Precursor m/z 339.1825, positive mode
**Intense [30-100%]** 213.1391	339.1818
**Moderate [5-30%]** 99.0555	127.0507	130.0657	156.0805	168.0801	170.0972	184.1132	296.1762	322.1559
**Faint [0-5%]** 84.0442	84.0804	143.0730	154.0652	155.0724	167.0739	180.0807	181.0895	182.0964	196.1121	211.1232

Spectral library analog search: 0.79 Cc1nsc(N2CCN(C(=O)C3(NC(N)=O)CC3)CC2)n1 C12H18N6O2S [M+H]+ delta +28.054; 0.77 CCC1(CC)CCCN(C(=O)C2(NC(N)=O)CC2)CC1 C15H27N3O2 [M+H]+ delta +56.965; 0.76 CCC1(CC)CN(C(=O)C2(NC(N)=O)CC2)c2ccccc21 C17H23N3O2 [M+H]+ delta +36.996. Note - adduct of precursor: [M+H]+. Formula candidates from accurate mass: C18H27ClN2O2 (-2.6 ppm), C19H22N4O2 (+2.8 ppm), C13H24F2N4O4 (-4.0 ppm), C14H22F4N4O (+6.7 ppm), C18H26O6 (+6.8 ppm); 37 CHNOPSFCl formulas within 10 ppm. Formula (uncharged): C19H22N4O2. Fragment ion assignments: 296.1762 C18H22N3O+; 213.1391 C14H17N2+; 130.0657 C9H8N+; 127.0507 C5H7N2O2+; 99.0555 C4H7N2O+. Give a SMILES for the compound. NC(=O)NC1(C(=O)N2CCC(c3ccnc4ccccc34)CC2)CC1. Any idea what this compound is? {1-[4-(quinolin-4-yl)piperidine-1-carbonyl]cyclopropyl}urea. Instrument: Bruker timsTOF Pro 2. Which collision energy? 20/40/60 eV combined. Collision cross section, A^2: 179.7.
